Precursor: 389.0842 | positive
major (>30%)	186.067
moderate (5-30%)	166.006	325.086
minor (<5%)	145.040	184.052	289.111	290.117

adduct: [M+H]+
candidate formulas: C12H21O12P (-0.4 ppm), C18H17ClN4O2S (+2.2 ppm), C13H15ClF2N8S (-7.1 ppm), C15H13ClN8O3 (-7.7 ppm), C14H13ClN10S (+9.1 ppm); 199 CHNOPSFCl formulas within 10 ppm
formula: C18H17ClN4O2S
fragments: 325.086 C17H14ClN4O+; 186.067 C10H8N3O+
smiles: Cc1c(C(=O)Nc2ccc(Cl)c(CS(C)=O)c2)cnn1-c1ccccn1
instrument: Bruker timsTOF Pro 2
collision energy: 40 eV
ccs: 181.5
